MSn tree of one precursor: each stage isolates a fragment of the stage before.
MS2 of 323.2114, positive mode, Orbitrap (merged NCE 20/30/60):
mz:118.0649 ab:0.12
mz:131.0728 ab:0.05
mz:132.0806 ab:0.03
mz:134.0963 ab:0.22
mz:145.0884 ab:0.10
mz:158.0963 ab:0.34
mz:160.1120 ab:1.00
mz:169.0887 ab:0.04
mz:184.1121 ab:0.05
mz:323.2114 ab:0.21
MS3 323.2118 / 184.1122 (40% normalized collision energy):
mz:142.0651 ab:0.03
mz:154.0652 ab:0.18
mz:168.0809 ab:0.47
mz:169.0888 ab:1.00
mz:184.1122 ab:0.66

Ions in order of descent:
C21H27N2O+, minus C8H13NO gives C13H14N+
Adduct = [M+H]+
Formula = C21H26N2O
Name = 1-(2,3-dimethyl-1H-indol-1-yl)-3-[(3,4-dimethylphenyl)amino]propan-2-ol
Smiles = Cc1ccc(NCC(O)Cn2c(C)c(C)c3ccccc32)cc1C
